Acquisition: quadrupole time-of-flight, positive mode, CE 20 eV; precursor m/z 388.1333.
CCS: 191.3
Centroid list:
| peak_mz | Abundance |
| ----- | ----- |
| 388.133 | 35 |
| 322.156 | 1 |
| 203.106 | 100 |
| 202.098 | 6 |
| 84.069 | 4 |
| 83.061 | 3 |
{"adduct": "[M+H]+", "formula": "C19H21N3O4S", "groups": "methoxy; sulfonamide; benzene ring; pyrazole", "smiles": "COc1ccc(S(=O)(=O)Nc2c(C)n(C)n(-c3ccccc3)c2=O)cc1C"}
